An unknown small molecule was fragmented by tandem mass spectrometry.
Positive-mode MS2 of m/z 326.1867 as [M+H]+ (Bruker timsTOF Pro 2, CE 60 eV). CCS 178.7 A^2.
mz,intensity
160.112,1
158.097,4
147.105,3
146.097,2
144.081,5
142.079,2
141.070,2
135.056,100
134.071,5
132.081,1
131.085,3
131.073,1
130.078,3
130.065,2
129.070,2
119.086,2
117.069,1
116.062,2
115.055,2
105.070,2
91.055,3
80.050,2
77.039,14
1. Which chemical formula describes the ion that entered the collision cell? C19H24N3O2+
2. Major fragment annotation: 158.097 C11H12N+, 144.081 C10H10N+, 135.056 C7H7N2O+, 134.071 C7H8N3+, 131.085 C10H11+, 91.055 C7H7+, 77.039 C6H5+
3. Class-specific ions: 91.055 = benzyl/tropylium; 77.039 = phenyl
4. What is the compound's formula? C19H23N3O2
5. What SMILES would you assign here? Cc1ccc(C2CN(C(=O)c3n[nH]c4c3CCC4)CCO2)c(C)c1
